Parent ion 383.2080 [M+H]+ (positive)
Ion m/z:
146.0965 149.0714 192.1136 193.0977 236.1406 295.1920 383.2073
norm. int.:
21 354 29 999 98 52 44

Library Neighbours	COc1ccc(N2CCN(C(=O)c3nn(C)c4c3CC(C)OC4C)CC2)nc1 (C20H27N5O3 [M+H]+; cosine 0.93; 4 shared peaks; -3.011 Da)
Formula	C21H26N4O3
Fragments	295.1920 C18H23N4+; 236.1406 C12H18N3O2+; 193.0977 C10H13N2O2+; 149.0714 C8H9N2O+
Smiles	N1(C(=O)c2nn(C)c3c2CC(C)OC3C)CCN(c2ccc(C)cc2)C(=O)C1
Instrument	Bruker timsTOF Pro 2
Collision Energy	40 eV
Ccs	196.3
